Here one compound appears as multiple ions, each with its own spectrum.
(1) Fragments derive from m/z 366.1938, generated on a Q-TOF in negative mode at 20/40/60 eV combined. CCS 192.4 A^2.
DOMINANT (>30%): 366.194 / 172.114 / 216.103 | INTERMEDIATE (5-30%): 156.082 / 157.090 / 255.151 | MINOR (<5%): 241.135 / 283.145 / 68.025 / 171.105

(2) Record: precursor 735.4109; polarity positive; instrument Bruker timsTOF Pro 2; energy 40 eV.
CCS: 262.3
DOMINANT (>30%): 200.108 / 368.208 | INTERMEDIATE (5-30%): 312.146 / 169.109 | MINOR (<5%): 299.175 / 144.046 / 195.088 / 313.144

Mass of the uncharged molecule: 367.2011 from 366.1938 as [M-H]-, 367.2018 from 735.4109 as [2M+H]+.
Question: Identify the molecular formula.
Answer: C20H25N5O2
Question: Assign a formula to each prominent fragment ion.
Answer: from the [2M+H]+ precursor, 368.208 C20H26N5O2+, 312.146 C16H18N5O2+, 299.175 C18H23N2O2+, 200.108 C13H14NO+, 169.109 C7H13N4O+
Question: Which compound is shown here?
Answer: 6-tert-butyl-2-{2-[(1H-1,2,3-triazol-1-yl)methyl]morpholine-4-carbonyl}-1H-indole
Question: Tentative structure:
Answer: CC(C)(C)c1ccc2cc(C(=O)N3CCOC(Cn4ccnn4)C3)[nH]c2c1
